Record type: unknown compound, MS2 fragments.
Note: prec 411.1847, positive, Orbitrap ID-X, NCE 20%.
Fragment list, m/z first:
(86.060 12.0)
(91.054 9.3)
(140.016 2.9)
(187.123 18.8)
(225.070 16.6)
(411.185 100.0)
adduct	[M+H]+
neutral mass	410.1776
precursor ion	C22H27N4O2S+
fragments	225.070 C10H13N2O2S+; 187.123 C12H15N2+; 86.060 C4H8NO+
diagnostic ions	91.054 = benzyl/tropylium
formula	C22H26N4O2S
rdbe	12
groups	amide; benzene ring; morpholine; pyrazole; thiazole
smiles	Cc1nn(Cc2ccccc2)c(C)c1C1COCCN1C(=O)CCc1cncs1
